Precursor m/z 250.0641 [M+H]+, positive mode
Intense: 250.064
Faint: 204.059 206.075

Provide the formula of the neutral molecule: C11H11N3O2S
What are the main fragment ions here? 204.059 C10H10N3S+
In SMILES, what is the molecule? O=C(O)C1CCCN1c1ncnc2sccc12
Which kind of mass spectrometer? Orbitrap ID-X
Collision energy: NCE 20
